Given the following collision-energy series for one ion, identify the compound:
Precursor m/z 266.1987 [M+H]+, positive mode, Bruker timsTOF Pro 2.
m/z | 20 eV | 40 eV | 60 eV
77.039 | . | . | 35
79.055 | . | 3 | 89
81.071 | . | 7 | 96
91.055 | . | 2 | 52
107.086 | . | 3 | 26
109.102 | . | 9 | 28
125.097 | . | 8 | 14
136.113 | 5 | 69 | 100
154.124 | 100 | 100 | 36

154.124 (C9H16NO+) is most intense at low collision energy but is overtaken by 136.113 (C9H14N+) at high collision energy.
- Give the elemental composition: C13H23N5O
- Structural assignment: CC(C)n1nnnc1CN1CCC(O)C12CCCC2
- So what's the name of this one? 1-{[1-(propan-2-yl)-1H-1,2,3,4-tetrazol-5-yl]methyl}-1-azaspiro[4.4]nonan-4-ol
